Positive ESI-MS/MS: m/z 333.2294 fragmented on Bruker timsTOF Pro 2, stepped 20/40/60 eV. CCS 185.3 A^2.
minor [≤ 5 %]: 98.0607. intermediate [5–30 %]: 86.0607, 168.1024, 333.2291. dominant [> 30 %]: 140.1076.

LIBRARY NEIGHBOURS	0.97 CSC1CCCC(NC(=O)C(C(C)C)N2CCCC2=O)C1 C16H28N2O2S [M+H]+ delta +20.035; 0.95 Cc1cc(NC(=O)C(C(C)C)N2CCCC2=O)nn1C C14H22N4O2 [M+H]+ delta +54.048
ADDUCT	[M+H]+
CANDIDATE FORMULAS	C18H28N4O2 (+2.7 ppm), C13H28F4N4O (+6.6 ppm), C23H28N2 (-9.4 ppm); 14 CHNOPSFCl formulas within 10 ppm
FORMULA	C18H28N4O2
FRAGMENTS	168.1024 C9H14NO2+; 140.1076 C8H14NO+; 98.0607 C5H8NO+; 86.0607 C4H8NO+
RDBE	7
SMILES	Cc1c(NC(=O)C(C(C)C)N2CCCC2=O)cnn1C1CCCC1
NAME	N-(1-cyclopentyl-5-methyl-1H-pyrazol-4-yl)-3-methyl-2-(2-oxopyrrolidin-1-yl)butanamide
